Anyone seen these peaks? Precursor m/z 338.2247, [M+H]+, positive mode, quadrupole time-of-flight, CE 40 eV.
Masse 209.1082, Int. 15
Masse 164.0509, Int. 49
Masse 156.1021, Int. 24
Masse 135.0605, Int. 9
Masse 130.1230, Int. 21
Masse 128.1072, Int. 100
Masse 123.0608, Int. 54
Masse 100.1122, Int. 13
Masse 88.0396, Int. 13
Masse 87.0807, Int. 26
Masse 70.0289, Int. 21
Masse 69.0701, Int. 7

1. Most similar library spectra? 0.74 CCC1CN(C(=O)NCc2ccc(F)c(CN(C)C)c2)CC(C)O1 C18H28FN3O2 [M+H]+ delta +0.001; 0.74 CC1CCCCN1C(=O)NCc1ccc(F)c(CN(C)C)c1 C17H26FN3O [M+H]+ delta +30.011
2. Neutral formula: C18H28FN3O2
3. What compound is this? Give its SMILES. CCC1(C)CN(C(=O)NCc2ccc(F)c(CN(C)C)c2)CCO1
